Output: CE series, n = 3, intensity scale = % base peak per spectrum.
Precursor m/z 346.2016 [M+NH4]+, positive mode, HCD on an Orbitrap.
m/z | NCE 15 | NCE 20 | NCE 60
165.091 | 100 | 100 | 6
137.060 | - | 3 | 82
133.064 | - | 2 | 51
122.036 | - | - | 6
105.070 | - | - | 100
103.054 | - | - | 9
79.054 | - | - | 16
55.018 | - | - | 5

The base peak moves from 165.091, C10H13O2+, at the lowest energy to 105.070, C8H9+, at the highest.
{"formula": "C20H24O4", "smiles": "C=CCc1ccc(OC(C)Cc2ccc(O)c(OC)c2)c(OC)c1"}
